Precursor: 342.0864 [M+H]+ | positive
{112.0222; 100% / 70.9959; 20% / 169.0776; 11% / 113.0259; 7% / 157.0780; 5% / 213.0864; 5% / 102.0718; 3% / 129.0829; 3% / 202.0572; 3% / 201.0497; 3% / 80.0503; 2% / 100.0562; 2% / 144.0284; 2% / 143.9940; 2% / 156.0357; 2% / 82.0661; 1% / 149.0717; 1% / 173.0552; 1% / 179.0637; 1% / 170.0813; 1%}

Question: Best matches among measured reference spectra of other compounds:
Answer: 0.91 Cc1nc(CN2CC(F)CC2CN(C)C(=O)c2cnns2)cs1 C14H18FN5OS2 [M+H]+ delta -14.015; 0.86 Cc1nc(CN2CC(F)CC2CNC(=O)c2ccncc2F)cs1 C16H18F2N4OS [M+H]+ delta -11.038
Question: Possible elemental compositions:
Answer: C18H13F2N3S (-2.1 ppm), C13H16FN5OS2 (+3.2 ppm), C14H13F2N3O5 (-9.4 ppm); 91 CHNOPSFCl formulas within 10 ppm
Question: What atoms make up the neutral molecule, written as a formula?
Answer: C13H16FN5OS2
Question: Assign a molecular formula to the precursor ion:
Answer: C13H17FN5OS2+
Question: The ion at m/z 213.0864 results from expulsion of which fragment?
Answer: C3H3N3OS
Question: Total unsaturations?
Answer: 8
Question: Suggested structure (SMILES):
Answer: Cc1nc(CN2CC(F)CC2CNC(=O)c2cnns2)cs1
Question: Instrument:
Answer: Bruker timsTOF Pro 2
Question: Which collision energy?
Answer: 40 eV
Question: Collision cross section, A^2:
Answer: 172.7
